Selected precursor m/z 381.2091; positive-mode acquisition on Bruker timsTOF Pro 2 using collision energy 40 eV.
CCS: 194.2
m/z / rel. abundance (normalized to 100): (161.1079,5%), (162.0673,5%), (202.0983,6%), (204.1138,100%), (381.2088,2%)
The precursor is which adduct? [M+H]+. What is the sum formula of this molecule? C22H25FN4O. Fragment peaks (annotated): 204.1138 C11H14N3O+; 202.0983 C11H12N3O+; 162.0673 C8H8N3O+. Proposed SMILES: C1CCCN1c1ccc(CNC(=O)N2CC=C(c3ccccc3F)CC2)cn1. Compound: 4-(2-fluorophenyl)-N-{[6-(pyrrolidin-1-yl)pyridin-3-yl]methyl}-1,2,3,6-tetrahydropyridine-1-carboxamide.
